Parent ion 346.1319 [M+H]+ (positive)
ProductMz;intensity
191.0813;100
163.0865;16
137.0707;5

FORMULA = C18H20ClN3O2
FRAGMENTS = 191.0813 C10H11N2O2+, 163.0865 C9H11N2O+, 137.0707 C7H9N2O+
RDBE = 10
GROUPS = amide, benzene ring, aryl chloride
SMILES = CC(C(=O)NCCc1ccc(Cl)cc1)n1nc2c(cc1=O)CCC2
INSTRUMENT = Orbitrap ID-X
COLLISION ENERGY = NCE 20%
